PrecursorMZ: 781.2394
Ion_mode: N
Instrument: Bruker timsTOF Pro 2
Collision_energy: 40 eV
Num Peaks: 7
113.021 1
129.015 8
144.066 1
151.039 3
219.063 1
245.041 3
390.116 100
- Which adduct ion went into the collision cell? [2M-H]-
- Give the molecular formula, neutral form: C20H19F2NO5
- Can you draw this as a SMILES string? O=C(O)CC1CN(C(=O)C(Oc2ccc(F)c(F)c2)c2ccccc2)CCO1
